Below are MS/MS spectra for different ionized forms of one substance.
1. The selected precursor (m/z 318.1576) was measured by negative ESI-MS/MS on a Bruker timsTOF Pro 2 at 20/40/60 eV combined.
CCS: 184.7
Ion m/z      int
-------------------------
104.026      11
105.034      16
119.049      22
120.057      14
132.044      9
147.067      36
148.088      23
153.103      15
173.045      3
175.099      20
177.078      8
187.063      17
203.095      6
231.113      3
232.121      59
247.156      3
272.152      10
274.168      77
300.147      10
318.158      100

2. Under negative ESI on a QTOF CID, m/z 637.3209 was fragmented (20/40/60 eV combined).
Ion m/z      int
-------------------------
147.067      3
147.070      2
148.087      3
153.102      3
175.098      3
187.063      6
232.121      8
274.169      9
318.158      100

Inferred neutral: 319.1649 from 318.1576 as [M-H]-, 319.1641 from 637.3209 as [2M-H]-
{"formula": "C15H21N5O3", "fragments": "from the [M-H]- precursor, 274.168 C14H20N5O-, 232.121 C11H14N5O-, 175.099 C9H11N4-, 148.088 C8H10N3-, 147.067 C7H7N4-", "smiles": "CCCN(CC(=O)O)C(=O)c1cn(C)nc1-c1cnn(CC)c1", "name": "2-(1-{1'-ethyl-1-methyl-1H,1'H-[3,4'-bipyrazol]-4-yl}-N-propylformamido)acetic acid"}
